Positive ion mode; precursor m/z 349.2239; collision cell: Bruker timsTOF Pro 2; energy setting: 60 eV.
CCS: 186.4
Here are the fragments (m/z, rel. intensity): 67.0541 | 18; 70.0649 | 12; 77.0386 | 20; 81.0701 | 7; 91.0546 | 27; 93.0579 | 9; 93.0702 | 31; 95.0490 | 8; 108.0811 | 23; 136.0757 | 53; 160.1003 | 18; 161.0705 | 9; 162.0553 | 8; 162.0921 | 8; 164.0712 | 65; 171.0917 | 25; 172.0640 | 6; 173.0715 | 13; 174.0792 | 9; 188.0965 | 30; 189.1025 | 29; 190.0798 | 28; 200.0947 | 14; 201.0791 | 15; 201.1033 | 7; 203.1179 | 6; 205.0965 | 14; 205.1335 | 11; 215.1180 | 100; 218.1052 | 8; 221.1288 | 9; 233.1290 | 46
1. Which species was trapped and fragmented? [M+H]+
2. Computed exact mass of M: 348.2161
3. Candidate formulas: C18H28N4O3 (+1.4 ppm), C16H33N2O4P (-3.4 ppm), C13H26F2N8O (-9.0 ppm); 21 CHNOPSFCl formulas within 10 ppm
4. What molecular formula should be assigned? C18H28N4O3
5. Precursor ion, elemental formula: C18H29N4O3+
6. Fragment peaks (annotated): 233.1290 C13H17N2O2+, 215.1180 C13H15N2O+, 189.1025 C11H13N2O+, 188.0965 C11H12N2O+, 171.0917 C11H11N2+, 164.0712 C9H10NO2+, 136.0757 C8H10NO+, 108.0811 C7H10N+
7. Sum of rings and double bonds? 7
8. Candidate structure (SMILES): CCNC(=O)CN1CCCN(C(=O)c2cc(O)nc(C(C)C)c2)CC1
